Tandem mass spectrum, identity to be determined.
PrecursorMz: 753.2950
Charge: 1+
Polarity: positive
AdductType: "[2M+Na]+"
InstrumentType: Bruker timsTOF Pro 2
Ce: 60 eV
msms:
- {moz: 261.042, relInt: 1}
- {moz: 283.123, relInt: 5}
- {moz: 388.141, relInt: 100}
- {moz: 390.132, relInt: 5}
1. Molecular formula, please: C16H23N5O3S
2. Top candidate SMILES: CC(NS(=O)(=O)c1cnc2c(cnn2C)c1)C(=O)N1CCCCC1C
3. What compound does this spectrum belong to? 1-methyl-N-[1-(2-methylpiperidin-1-yl)-1-oxopropan-2-yl]-1H-pyrazolo[3,4-b]pyridine-5-sulfonamide
